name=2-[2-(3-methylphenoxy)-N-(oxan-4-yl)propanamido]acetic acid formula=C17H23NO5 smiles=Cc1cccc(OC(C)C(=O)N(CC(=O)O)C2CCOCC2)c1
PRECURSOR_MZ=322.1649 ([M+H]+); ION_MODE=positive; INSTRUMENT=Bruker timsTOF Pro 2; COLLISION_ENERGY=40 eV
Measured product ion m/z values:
85.0654	35	C5H9O+
88.0394	28	C3H6NO2+
91.0547	598	C7H7+
102.0558	22	C4H8NO2+
105.0701	38	C8H9+
107.0861	280	C8H11+
109.0649	23	C7H9O+
115.0545	32	C9H7+
117.0702	82	C9H9+
135.0811	999	C9H11O+
160.0982	28	C7H14NO3+
